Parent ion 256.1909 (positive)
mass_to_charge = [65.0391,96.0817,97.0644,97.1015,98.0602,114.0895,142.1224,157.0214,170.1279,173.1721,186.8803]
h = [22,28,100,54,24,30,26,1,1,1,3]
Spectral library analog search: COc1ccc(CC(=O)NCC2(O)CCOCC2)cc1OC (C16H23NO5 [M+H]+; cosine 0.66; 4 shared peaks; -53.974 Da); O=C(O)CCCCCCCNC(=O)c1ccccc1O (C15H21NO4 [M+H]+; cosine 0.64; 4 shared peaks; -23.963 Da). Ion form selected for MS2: [M+H]+. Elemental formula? C14H25NO3. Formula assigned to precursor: C14H26NO3+. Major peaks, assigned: 142.1224 C8H16NO+; 114.0895 C6H12NO+; 98.0602 C5H8NO+; 97.1015 C7H13+; 97.0644 C6H9O+; 96.0817 C6H10N+; 65.0391 C5H5+. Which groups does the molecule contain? amide, alcohol. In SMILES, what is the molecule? O=C(CC1CCCCC1)NCC1(O)CCOCC1. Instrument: Bruker timsTOF Pro 2. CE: 40 eV. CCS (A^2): 244.8.
